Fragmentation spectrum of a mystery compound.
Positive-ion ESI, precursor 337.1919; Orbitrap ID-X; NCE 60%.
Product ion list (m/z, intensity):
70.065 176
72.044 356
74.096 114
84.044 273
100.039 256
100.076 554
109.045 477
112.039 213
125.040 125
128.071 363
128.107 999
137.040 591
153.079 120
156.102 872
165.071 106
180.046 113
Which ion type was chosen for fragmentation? [M+H]+. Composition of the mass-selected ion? C18H26FN2O3+. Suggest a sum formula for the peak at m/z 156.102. C8H14NO2+. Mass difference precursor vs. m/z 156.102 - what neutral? C10H12FNO. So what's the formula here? C18H25FN2O3. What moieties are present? amide, benzene ring, pyrrolidine, aryl fluoride. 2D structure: CCN(CC)C(=O)CCC(=O)N1CCC(Oc2cccc(F)c2)C1.
